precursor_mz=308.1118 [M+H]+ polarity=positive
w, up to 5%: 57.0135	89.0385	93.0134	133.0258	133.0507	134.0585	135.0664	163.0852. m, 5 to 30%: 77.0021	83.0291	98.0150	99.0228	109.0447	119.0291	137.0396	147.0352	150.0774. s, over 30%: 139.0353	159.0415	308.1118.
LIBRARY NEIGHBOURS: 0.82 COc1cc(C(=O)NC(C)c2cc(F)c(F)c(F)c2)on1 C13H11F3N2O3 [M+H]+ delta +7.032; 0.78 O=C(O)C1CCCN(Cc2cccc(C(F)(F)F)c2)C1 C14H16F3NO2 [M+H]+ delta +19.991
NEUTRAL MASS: 307.1045
CANDIDATE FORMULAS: C14H12F3N5 (+0.1 ppm), C7H20F2N5O2PS (+0.6 ppm), C10H18ClN5O4 (-0.7 ppm), C15H17NO6 (-3.5 ppm), C11H13F4N5O (-3.6 ppm); 16 CHNOPSFCl formulas within 5 ppm
FORMULA: C14H12F3N5
NAME: 1-methyl-N-[2-(2,3,4-trifluorophenyl)ethyl]-1H-pyrazolo[3,4-d]pyrimidin-4-amine
SMILES: Cn1ncc2c(NCCc3ccc(F)c(F)c3F)ncnc21
INSTRUMENT: Orbitrap ID-X, MSn scans merged into one pseudo-MS2
COLLISION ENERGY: merged NCE 20/40/45/60
